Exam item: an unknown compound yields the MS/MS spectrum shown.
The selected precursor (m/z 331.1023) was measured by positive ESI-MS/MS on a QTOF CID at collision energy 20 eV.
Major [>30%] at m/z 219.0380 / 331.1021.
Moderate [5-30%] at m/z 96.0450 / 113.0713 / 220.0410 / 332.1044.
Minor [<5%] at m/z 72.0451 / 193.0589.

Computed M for [M+H]+: 331.1023 - 1.0073 = 330.0950
Candidate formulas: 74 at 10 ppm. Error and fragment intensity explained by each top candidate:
C15H17ClF2N2O2 +1.1 ppm, 89%
C14H17F2N2O3P +1.6 ppm, 89%
C13H13F3N4O3 +3.2 ppm, 89%
Tied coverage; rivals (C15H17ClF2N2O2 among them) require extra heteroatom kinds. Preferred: C13H13F3N4O3, +3.2 ppm, RDBE 8.
Peak-by-peak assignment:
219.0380 C8H6F3N2O2+, loss of C5H8N2O
193.0589 C7H8F3N2O+, loss of C6H6N2O2
113.0713 C5H9N2O+, loss of C8H5F3N2O2
Give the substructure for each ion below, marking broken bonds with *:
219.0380 *C(=O)Nc1ccc(OCC(F)(F)F)nc1
193.0589 *Nc1ccc(OCC(F)(F)F)nc1
113.0713 *NCc1cc(C)no1
Verdict: Cc1cc(CNC(=O)Nc2ccc(OCC(F)(F)F)nc2)on1 (formula C13H13F3N4O3).
